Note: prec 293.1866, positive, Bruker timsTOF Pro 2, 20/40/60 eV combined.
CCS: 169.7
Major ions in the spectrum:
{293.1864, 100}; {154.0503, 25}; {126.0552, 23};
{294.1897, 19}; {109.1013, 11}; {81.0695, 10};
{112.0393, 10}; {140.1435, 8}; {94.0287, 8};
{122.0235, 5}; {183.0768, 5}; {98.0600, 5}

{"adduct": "[M+H]+", "formula": "C16H24N2O3", "smiles": "C1CCC2C1C(C)(C)CN2C(=O)CCc1cc(OC)no1"}
